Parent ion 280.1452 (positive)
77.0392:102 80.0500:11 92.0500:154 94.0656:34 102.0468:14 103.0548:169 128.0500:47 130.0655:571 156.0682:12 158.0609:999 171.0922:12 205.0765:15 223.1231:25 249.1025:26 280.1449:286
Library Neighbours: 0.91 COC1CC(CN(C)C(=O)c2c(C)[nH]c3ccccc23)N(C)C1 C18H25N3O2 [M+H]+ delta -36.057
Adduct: [M+H]+
Candidate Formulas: C17H17N3O (+2.7 ppm), C15H22NO2P (-3.2 ppm), C13H23ClFNO2 (-7.9 ppm); 15 CHNOPSFCl formulas within 10 ppm
Formula: C17H17N3O
Diagnostic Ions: 77.0392 = phenyl
Smiles: CN(Cc1cccnc1)C(=O)c1cccc2c1ccn2C
Instrument: Bruker timsTOF Pro 2
Collision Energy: stepped 20/40/60 eV
Ccs: 172.5
